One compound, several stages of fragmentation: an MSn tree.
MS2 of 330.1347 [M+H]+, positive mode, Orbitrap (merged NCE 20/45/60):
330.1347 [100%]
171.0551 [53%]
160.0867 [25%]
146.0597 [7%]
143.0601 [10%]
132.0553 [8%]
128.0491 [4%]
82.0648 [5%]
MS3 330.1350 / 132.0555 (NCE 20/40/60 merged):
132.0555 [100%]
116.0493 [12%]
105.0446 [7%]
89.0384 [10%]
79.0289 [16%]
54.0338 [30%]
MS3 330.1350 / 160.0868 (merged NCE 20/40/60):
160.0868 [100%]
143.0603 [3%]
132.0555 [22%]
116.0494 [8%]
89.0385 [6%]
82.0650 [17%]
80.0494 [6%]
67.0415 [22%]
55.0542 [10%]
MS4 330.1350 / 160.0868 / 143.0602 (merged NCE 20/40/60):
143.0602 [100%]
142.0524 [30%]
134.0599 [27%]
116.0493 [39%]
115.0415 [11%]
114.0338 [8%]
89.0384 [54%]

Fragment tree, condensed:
C19H16N5O+, minus C12H10N2O gives C7H6N3+
C19H16N5O+, minus C10H6N2O gives C9H10N3+, minus H3N gives C9H7N2+
Q: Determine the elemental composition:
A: C19H15N5O
Q: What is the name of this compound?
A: 2-cyclopropyl-N-(quinolin-5-yl)imidazo[1,2-b]pyridazine-6-carboxamide
Q: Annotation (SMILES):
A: O=C(Nc1cccc2ncccc12)c1ccc2nc(C3CC3)cn2n1
